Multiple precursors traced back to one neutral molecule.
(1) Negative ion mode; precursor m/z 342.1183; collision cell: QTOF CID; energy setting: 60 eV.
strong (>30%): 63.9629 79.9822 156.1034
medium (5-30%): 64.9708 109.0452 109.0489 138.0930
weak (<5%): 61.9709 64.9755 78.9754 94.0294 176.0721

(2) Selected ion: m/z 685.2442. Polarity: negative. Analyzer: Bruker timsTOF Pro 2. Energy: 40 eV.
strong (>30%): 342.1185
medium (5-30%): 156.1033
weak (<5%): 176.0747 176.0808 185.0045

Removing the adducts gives 343.1256 from 342.1183 as [M-H]-; 343.1257 from 685.2442 as [2M-H]-.
What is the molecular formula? C16H22FNO4S. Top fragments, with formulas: from the [M-H]- precursor, 156.1034 C8H14NO2-; 138.0930 C8H12NO-; 79.9822 H2NO2S-; 64.9708 HO2S-; 63.9629 O2S-. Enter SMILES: C1(NS(=O)(=O)Cc2ccc(F)cc2C)CCCCC1CC(=O)O.
